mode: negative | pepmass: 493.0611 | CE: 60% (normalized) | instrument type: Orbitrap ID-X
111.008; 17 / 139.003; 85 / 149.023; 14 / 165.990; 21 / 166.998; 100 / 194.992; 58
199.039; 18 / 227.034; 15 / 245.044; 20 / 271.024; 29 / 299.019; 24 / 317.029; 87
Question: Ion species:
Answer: [M-H]-
Question: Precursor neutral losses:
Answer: C6H8O6 (an anhydro-hexuronic acid) to 317.029
Question: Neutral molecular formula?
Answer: C21H18O14
Question: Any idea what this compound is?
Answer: Hibifolin
Question: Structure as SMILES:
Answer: O=C(O)C1OC(Oc2c(O)cc(O)c3c(=O)c(O)c(-c4ccc(O)c(O)c4)oc23)C(O)C(O)C1O
